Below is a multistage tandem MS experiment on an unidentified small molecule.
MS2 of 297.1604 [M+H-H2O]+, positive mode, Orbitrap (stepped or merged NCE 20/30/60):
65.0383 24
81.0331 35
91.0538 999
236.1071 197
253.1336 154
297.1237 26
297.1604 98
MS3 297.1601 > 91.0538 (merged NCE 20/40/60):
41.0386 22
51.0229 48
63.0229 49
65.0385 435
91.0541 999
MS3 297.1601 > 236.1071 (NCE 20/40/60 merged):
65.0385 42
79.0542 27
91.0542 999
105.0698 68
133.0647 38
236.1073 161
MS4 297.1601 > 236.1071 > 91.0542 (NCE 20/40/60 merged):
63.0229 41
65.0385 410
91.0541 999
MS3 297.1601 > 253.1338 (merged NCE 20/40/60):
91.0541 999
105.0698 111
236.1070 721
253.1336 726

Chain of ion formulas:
C18H21N2O2+ -(C11H14N2O2)-> C7H7+
C18H21N2O2+ -(C2H7NO)-> C16H14NO+ -(C9H7NO)-> C7H7+
C18H21N2O2+ -(C2H4O)-> C16H17N2O+
Question: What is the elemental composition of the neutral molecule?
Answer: C18H22N2O3
Question: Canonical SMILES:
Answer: c1ccccc1CN(CCC#N)C(=O)C1CCCCC1C(=O)O
Question: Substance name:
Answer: 2-{[benzyl(2-cyanoethyl)amino]carbonyl}cyclohexanecarboxylic acid
